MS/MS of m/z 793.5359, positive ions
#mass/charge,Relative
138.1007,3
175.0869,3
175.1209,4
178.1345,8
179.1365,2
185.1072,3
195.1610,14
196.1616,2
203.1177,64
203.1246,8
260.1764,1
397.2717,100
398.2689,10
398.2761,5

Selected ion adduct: [2M+H]+. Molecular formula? C22H32N6O. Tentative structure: CCC(NC(=O)C1CCN(c2ccc(C)cn2)CC1)c1nnc2n1CCCCC2. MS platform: Bruker timsTOF Pro 2. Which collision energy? 60 eV. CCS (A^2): 274.5.
